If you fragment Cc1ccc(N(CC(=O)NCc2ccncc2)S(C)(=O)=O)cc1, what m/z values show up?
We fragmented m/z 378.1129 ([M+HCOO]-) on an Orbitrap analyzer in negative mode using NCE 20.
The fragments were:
78.985: 100 = CH3O2S-; 332.107: 44 = C16H18N3O3S-; 254.129: 39 = C15H16N3O-; 44.998: 8; 63.962: 6 = O2S-; 93.996: 5 = CH4NO2S-; 252.113: 3 = C15H14N3O-
